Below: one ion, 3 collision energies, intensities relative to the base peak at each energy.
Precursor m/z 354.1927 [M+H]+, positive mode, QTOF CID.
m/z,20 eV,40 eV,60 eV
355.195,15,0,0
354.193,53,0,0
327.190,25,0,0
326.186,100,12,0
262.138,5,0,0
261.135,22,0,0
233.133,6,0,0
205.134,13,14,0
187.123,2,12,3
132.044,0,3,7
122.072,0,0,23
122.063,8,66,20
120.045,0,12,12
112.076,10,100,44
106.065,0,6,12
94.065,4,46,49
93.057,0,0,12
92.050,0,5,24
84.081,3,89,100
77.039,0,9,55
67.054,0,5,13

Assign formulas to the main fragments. 261.135 C13H17N4O2+; 205.134 C12H17N2O+; 187.123 C12H15N2+; 122.072 C6H8N3+; 120.045 C7H6NO+; 112.076 C6H10NO+; 106.065 C7H8N+; 94.065 C6H8N+. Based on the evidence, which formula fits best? C19H23N5O2. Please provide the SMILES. O=C(Nc1ccccc1)C1CCCN(C(=O)C2CCc3[nH]nnc3C2)C1.
